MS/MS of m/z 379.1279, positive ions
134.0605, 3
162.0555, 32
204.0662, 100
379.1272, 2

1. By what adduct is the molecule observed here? [M+H]+
2. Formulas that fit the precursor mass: C19H17F3N2O3 (+4.0 ppm), C19H23FN2OS2 (-7.8 ppm), C19H23ClN2O2S (+9.9 ppm); 142 CHNOPSFCl formulas within 10 ppm
3. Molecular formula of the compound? C19H17F3N2O3
4. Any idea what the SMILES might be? C(=O)(CCN1C(=O)COc2ccccc21)N(CC(F)(F)F)c1ccccc1
5. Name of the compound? 3-(3-oxo-3,4-dihydro-2H-1,4-benzoxazin-4-yl)-N-phenyl-N-(2,2,2-trifluoroethyl)propanamide
6. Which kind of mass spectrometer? Bruker timsTOF Pro 2
7. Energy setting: 20 eV
8. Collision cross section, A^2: 182.2
